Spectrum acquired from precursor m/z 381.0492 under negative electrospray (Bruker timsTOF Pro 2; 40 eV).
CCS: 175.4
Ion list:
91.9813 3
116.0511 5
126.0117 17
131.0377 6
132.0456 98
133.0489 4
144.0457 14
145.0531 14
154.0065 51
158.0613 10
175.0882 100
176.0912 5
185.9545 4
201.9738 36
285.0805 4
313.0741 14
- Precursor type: [M-H]-
- Which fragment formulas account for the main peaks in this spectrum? 201.9738 C7H5ClNO2S-, 185.9545 C7H3ClO2S-, 175.0882 C10H11N2O-, 158.0613 C10H8NO-, 144.0457 C9H6NO-, 132.0456 C8H6NO-, 116.0511 C8H6N-, 91.9813 CH2NO2S-
- Formula: C17H16ClFN2O3S
- Which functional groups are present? lactam; sulfonamide; benzene ring; aryl fluoride; aryl chloride
- Write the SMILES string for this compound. O=C1Cc2ccccc2N1CCNS(=O)(=O)Cc1cc(Cl)ccc1F
